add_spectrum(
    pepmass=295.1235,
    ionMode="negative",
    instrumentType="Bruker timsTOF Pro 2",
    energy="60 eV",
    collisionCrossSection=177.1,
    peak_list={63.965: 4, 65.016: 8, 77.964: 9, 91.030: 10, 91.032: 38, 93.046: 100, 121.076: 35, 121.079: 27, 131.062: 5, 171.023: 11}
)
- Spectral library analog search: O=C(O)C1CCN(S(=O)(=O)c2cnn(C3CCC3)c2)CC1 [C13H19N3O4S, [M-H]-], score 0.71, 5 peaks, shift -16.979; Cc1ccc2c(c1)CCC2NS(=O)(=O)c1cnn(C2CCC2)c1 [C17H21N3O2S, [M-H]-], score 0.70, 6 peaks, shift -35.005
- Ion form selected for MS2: [M-H]-
- Molecule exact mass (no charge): 296.1307
- Determine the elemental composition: C13H20N4O2S
- Formula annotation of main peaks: 171.023 C6H7N2O2S-; 121.076 C7H9N2-; 93.046 C5H5N2-; 91.030 C5H3N2-; 77.964 NO2S-
- Anyone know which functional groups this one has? primary amine, sulfonamide, pyrazole
- Name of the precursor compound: N-{1-aminospiro[2.3]hexan-5-yl}-1-cyclobutyl-1H-pyrazole-4-sulfonamide
- Which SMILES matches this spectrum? NC1CC12CC(NS(=O)(=O)c1cnn(C3CCC3)c1)C2
